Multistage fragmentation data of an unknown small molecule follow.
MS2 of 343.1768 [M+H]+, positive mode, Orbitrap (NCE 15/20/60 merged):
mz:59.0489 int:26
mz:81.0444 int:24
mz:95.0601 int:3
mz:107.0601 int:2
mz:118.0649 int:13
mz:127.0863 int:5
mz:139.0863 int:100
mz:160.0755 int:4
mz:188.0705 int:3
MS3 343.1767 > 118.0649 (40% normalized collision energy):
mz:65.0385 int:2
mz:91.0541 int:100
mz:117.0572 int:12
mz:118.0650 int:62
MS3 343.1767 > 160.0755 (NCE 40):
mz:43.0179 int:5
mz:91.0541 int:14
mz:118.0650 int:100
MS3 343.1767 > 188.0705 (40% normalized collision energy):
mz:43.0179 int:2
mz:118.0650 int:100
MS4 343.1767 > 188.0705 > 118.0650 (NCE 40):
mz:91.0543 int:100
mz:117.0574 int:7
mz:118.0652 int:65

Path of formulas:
C18H23N4O3+ -(C10H15N3O3)-> C8H8N+
C18H23N4O3+ -(C8H13N3O2)-> C10H10NO+
C18H23N4O3+ -(C7H13N3O)-> C11H10NO2+ -(C3H2O2)-> C8H8N+
Formula: C18H22N4O3
Smiles: O=C(NCc1cnn(CCOC)c1)C1Cc2ccccc2N1C(C)=O
Name: (2S)-1-acetyl-N-{[1-(2-methoxyethyl)-1H-pyrazol-4-yl]methyl}-2,3-dihydro-1H-indole-2-carboxamide
